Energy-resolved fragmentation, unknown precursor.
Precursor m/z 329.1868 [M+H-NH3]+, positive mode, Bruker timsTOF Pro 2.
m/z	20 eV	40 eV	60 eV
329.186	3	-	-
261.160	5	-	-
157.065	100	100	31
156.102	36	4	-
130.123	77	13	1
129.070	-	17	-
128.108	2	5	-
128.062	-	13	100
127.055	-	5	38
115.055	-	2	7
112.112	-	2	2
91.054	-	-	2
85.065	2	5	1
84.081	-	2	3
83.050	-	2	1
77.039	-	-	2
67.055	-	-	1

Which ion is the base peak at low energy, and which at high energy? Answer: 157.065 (C11H9O+) and 128.062 (C10H8+), respectively.
1. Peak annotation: 157.065 C11H9O+, 156.102 C8H14NO2+, 130.123 C7H16NO+, 129.070 C10H9+, 128.062 C10H8+, 127.055 C10H7+
2. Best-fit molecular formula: C19H27N3O3
3. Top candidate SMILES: CNC(=O)CC1(O)CCCN(Cc2ccc3c(c2)CCC(=O)N3C)C1
